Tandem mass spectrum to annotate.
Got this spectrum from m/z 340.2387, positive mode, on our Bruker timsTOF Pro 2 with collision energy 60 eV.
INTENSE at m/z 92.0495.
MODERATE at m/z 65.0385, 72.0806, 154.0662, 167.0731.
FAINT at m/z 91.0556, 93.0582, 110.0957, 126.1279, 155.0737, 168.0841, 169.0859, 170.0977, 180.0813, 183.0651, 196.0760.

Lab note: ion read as [M+H]+, so M = 340.2387 - 1.0073 = 339.2314 Da.
18 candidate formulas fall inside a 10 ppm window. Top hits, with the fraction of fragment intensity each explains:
C21H29N3O +1.1 ppm, 94%
C18H30FN3O2 -2.3 ppm, 88%
C14H26FN9 +5.6 ppm, 84%
C18H33N3OS -8.9 ppm, 78%
Fragment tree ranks C21H29N3O first (+1.1 ppm, RDBE 9).
Identify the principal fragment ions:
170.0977 C12H12N+, loss of C9H18N2O
167.0731 C12H9N+, loss of C9H21N2O
154.0662 C11H8N+, loss of C10H22N2O
110.0957 C7H12N+, loss of C14H18N2O
92.0495 C6H6N+, loss of C15H24N2O
72.0806 C4H10N+, loss of C17H20N2O
65.0385 C5H5+, loss of C16H25N3O
Portions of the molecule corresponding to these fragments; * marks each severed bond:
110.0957 *C1CCCN(CC)C1
92.0495 *Cc1cccnc1
So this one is [(1-ethylpiperidin-3-yl)methyl]({2-[(pyridin-3-yl)methoxy]phenyl}methyl)amine, C21H29N3O, with SMILES CCN1CCCC(CNCc2ccccc2OCc2cccnc2)C1.
Remember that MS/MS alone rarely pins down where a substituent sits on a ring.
